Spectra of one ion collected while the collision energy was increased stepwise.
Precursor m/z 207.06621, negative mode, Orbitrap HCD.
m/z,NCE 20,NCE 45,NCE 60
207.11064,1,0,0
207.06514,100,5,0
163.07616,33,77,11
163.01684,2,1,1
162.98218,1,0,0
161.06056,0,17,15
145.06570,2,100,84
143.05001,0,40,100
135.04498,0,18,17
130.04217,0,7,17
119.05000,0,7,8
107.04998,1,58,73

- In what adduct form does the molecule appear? [M-H]-
- Which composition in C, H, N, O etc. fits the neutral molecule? C11H12O4
- What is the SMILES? O=C(O)c1ccc2c(c1O)CCCC2O
